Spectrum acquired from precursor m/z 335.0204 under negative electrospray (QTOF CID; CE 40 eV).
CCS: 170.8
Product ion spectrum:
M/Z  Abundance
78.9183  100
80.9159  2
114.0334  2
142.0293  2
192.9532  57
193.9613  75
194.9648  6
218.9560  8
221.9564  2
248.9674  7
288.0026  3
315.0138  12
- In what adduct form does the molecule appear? [M-H]-
- Monoisotopic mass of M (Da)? 336.0274
- Which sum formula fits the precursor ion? C15H13BrFN2O-
- Annotate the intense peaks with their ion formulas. 193.9613 C8H5BrN-, 192.9532 C8H4BrN-, 78.9183 Br-
- The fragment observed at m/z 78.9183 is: Br-
- How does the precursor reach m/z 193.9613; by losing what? C7H8FNO
- Indicative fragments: 78.9183 = bromide
- Which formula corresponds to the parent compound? C15H14BrFN2O
- What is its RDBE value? 9
- Groups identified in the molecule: amide, benzene ring, indole, aryl bromide
- Candidate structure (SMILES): O=C(c1cc2ccc(Br)cc2[nH]1)N1CC(F)(C2CC2)C1
